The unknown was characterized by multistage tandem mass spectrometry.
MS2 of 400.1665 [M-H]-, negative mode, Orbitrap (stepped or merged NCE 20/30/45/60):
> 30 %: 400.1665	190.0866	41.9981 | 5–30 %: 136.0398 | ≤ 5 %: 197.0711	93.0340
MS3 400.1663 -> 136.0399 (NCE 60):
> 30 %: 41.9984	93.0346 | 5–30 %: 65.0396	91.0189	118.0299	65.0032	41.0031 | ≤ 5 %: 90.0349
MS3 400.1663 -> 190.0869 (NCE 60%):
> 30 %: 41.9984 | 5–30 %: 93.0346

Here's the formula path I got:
C24H22N3O3- -(C17H16N2O)-> C7H6NO2-
C24H22N3O3- -(C13H10N2O)-> C11H12NO2-
- MolecularFormula: C24H23N3O3
- Which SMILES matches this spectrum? O=C(Nc1ccc(CNC(=O)c2ccccc2OCC2CC2)cc1)c1ccncc1
